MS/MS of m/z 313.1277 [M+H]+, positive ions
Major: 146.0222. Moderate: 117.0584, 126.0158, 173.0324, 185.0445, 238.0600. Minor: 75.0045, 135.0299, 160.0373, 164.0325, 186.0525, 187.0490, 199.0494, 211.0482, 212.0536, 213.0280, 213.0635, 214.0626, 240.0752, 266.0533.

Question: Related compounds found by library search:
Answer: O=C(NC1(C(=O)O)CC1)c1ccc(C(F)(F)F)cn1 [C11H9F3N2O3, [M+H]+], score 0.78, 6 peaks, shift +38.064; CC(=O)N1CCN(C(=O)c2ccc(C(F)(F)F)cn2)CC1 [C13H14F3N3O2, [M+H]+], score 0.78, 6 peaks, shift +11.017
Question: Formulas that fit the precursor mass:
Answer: C16H19ClF2N2 (-0.2 ppm), C15H20O7 (-1.5 ppm), C14H15F3N4O (+2.0 ppm), C16H21FO3S (+2.8 ppm), C14H21ClN4S (+9.2 ppm); 43 CHNOPSFCl formulas within 10 ppm
Question: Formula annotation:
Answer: C14H15F3N4O
Question: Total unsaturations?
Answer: 8
Question: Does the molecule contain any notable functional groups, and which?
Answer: amide; pyridine; pyrazole; trifluoromethyl
Question: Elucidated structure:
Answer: c1(C(C)C)c(C(=O)NC)cnn1-c1ccc(C(F)(F)F)cn1
Question: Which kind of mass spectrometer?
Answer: Bruker timsTOF Pro 2
Question: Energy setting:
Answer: 60 eV
Question: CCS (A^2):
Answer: 170.1
